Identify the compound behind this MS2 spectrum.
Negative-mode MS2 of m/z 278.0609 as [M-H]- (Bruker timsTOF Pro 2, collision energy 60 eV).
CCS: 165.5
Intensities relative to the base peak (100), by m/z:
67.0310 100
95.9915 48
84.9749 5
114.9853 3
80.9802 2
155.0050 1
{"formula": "C12H13N3O3S", "smiles": "COC(=O)c1csc(NC(=O)CCn2cccn2)c1"}
